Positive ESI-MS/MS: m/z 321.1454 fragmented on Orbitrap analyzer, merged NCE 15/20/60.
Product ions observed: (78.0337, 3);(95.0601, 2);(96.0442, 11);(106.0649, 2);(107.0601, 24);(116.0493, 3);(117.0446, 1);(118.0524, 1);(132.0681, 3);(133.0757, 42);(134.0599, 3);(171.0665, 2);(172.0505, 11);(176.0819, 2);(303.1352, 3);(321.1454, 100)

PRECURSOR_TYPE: [M+H]+
Neutral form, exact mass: 320.1386
Precursor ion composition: C17H17N6O+
Give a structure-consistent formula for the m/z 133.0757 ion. C8H9N2+
Formula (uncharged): C17H16N6O
Structural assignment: O=C(NC1CN(c2ccccn2)C1)c1cnn(-c2ccccc2)n1
Which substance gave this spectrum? 2-phenyl-N-[1-(pyridin-2-yl)azetidin-3-yl]-2H-1,2,3-triazole-4-carboxamide
